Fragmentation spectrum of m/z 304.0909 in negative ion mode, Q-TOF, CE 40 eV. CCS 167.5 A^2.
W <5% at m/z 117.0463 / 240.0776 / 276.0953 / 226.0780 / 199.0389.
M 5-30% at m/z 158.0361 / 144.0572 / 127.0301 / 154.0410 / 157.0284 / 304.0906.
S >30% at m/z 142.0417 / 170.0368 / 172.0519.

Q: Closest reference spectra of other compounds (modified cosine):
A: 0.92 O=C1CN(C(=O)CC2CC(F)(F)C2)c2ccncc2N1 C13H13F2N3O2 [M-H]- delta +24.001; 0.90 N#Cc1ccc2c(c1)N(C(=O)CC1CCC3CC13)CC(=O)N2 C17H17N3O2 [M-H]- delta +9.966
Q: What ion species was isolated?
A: [M-H]-
Q: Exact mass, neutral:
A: 305.0976
Q: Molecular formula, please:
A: C15H13F2N3O2
Q: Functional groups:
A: amide, lactam, nitrile, benzene ring
Q: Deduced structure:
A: N#Cc1ccc2c(c1)N(C(=O)CC1CC(F)(F)C1)CC(=O)N2
Q: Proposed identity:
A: 4-[2-(3,3-difluorocyclobutyl)acetyl]-2-oxo-1,2,3,4-tetrahydroquinoxaline-6-carbonitrile
